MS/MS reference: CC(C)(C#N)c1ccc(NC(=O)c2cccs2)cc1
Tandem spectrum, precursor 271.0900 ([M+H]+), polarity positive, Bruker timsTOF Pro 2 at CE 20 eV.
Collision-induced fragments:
110.990 110
135.081 86
244.080 999
271.090 97
CCS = 170.6
